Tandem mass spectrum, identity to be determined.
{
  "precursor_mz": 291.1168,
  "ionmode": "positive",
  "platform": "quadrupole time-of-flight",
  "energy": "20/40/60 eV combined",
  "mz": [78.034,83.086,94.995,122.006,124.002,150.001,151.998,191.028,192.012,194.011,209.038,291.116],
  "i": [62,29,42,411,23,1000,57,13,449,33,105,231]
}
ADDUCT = [M+H]+
FORMULA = C15H18N2O2S
GROUPS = amide; thiophene
SMILES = c1(-c2cccs2)noc(C)c1C(=O)NC1CC(C)(C)C1
